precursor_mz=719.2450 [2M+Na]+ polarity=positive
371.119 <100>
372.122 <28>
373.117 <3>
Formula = C18H18F2N2O3
Precursor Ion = C36H36F4N4NaO6+
Instrument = Bruker timsTOF Pro 2
Collision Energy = 40 eV
Ccs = 265.3
